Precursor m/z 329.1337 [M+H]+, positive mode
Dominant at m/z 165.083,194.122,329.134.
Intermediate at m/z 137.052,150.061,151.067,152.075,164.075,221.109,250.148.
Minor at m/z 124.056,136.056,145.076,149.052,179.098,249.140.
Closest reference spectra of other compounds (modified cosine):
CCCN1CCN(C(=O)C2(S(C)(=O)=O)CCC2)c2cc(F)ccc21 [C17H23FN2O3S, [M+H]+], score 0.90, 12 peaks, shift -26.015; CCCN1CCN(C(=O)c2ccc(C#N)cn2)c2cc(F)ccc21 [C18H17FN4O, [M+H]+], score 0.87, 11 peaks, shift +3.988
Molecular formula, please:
C15H21FN2O3S
Calculated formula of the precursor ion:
C15H22FN2O3S+
Top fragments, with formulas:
250.148 C14H19FN2O+; 221.109 C12H14FN2O+; 165.083 C9H10FN2+
functional_groups:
amide, sulfone, aniline nitrogen, benzene ring, aryl fluoride
What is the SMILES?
CCCN1CCN(C(=O)C(C)S(C)(=O)=O)c2cc(F)ccc21
Instrument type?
Bruker timsTOF Pro 2
Energy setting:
stepped 20/40/60 eV
Collision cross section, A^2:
169.0
